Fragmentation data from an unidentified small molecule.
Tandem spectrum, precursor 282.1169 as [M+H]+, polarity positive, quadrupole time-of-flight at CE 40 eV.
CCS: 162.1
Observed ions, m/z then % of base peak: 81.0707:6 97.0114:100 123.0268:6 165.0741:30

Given [M+H]+, one obtains M = 282.1169 - 1.0073 = 281.1096 Da.
Tolerance 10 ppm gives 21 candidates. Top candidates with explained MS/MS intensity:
C9H14F3N5O2 -1.2 ppm, 100%
C14H19NO3S +3.8 ppm, 100%
C12H16FN5S -5.1 ppm, 100%
C10H19NO8 -5.1 ppm, 100%
No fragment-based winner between C14H19NO3S and C10H19NO8; C14H19NO3S is assigned (+3.8 ppm, RDBE 6).
Annotated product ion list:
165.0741 C10H13S+, loss of C4H7NO3
123.0268 C7H7S+, loss of C7H13NO3
97.0114 C5H5S+, loss of C9H15NO3
81.0707 C6H9+, loss of C8H11NO3S
These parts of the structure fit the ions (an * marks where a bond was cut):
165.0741 *C1(c2cccs2)CCCCC1
81.0707 *C1(*)CCCCC1
It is 3-{[1-(thiophen-2-yl)cyclohexyl]formamido}propanoic acid, C14H19NO3S; SMILES string O=C(O)CCNC(=O)C1(c2cccs2)CCCCC1.
